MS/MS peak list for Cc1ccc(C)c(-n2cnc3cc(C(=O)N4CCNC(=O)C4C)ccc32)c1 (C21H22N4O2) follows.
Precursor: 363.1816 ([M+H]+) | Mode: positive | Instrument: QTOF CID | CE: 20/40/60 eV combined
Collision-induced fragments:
(249.1040, 100) (363.1832, 66) (206.0847, 18) (292.1456, 12) (221.1080, 12) (194.0970, 7) (220.1002, 7) (335.1872, 5)
CCS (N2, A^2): 197.8
